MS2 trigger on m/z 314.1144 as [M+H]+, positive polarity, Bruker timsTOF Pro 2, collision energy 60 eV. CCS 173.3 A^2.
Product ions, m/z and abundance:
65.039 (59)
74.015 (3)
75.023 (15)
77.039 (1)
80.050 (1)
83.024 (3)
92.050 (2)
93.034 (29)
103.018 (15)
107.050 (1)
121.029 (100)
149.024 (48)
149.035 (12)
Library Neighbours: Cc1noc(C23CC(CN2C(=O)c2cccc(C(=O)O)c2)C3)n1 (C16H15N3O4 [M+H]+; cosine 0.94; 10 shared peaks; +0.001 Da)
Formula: C16H15N3O4
Precursor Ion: C16H16N3O4+
Smiles: Cc1noc(C23CC(CN2C(=O)c2ccc(C(=O)O)cc2)C3)n1
